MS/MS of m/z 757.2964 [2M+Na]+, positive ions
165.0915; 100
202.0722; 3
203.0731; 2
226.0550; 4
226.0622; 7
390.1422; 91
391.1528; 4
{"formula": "C20H21N3O4", "groups": "amide, methoxy, benzene ring", "smiles": "COc1ccc(C(C)NC(=O)c2ccc(-c3noc(C)n3)cc2)c(OC)c1", "instrument": "Bruker timsTOF Pro 2", "collision_energy": "60 eV", "ccs": "281.6"}
